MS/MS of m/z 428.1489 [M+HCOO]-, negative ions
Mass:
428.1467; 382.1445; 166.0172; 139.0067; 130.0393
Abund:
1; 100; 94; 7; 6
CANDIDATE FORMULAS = C20H22ClN5O (-1.5 ppm), C15H22ClF4N5 (+1.9 ppm), C17H31ClFNOS2 (-3.3 ppm); 94 CHNOPSFCl formulas within 10 ppm
FORMULA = C20H22ClN5O
FRAGMENTS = 382.1445 C20H21ClN5O-; 166.0172 C7H5ClN3-; 130.0393 C7H4N3-
RDBE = 12
SMILES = Cc1ccc(CC2CN(C(=O)NCCc3cnc4c(Cl)cnn4c3)C2)cc1
NAME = N-(2-{3-chloropyrazolo[1,5-a]pyrimidin-6-yl}ethyl)-3-[(4-methylphenyl)methyl]azetidine-1-carboxamide
INSTRUMENT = Bruker timsTOF Pro 2
COLLISION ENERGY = 20/40/60 eV combined
CCS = 203.2
